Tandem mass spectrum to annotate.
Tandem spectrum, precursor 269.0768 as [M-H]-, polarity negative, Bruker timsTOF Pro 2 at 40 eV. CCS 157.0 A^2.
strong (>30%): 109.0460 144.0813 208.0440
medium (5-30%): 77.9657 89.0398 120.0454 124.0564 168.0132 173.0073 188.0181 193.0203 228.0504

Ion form [M-H]-; neutral M computed as 269.0768 + 1.0073 = 270.0841.
Tolerance 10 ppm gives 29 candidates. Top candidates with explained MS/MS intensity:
C12H15FN2O2S +0.9 ppm, 96%
C9H16F2N2O3S -3.3 ppm, 89%
C7H16ClFN6S +4.1 ppm, 89%
C12H12F2N2O3 +9.2 ppm, 86%
On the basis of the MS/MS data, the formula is C12H15FN2O2S (+0.9 ppm; 6 rings and double bonds).
Fragment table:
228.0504 C10H11FNO2S-, loss of C2H3N
208.0440 C10H10NO2S-, loss of C2H4FN
173.0073 C7H6FO2S-, loss of C5H8N2
168.0132 C7H6NO2S-, loss of C5H8FN
109.0460 C7H6F-, loss of C5H8N2O2S
89.0398 C7H5-, loss of C5H9FN2O2S
77.9657 NO2S-, loss of C12H14FN
Substructure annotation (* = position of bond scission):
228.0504 *C(CC)NS(=O)(=O)c1c(C)cccc1F
208.0440 *c1cccc(C)c1S(=O)(=O)NC(*)CC
173.0073 *S(=O)(=O)c1c(C)cccc1F
168.0132 *NS(=O)(=O)c1c(*)cccc1C
Hit: N-(1-cyanobutan-2-yl)-2-fluoro-6-methylbenzene-1-sulfonamide, C12H15FN2O2S, CCC(CC#N)NS(=O)(=O)c1c(C)cccc1F
